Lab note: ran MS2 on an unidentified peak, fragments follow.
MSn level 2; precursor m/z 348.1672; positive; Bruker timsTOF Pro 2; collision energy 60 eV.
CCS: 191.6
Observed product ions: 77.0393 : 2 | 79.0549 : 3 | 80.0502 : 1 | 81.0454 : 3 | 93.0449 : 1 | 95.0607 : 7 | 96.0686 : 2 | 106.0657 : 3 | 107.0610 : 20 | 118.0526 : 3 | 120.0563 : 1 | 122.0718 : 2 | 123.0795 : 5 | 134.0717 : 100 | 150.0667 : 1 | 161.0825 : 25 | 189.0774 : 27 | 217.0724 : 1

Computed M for [M+H]+: 348.1672 - 1.0073 = 347.1599
Entry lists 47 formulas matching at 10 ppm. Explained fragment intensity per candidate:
C16H21N5O4 +1.6 ppm, 100%
C14H26N3O5P -3.1 ppm, 100%
C14H18FN9O -5.5 ppm, 100%
C16H21F4N3O -6.2 ppm, 100%
C15H24F2N3O2P +7.2 ppm, 100%
Coverage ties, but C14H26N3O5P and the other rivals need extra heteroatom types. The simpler C16H21N5O4 is right (+1.6 ppm; RDBE 9).
Fragment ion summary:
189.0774 C9H9N4O+, loss of C7H13NO3
161.0825 C8H9N4+, loss of C8H13NO4
107.0610 C6H7N2+, loss of C10H15N3O4
95.0607 C5H7N2+, loss of C11H15N3O4
Formula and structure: C16H21N5O4; CCCOC(=O)CCNC(=O)c1cc(=O)n(-c2nc(C)cc(C)n2)[nH]1
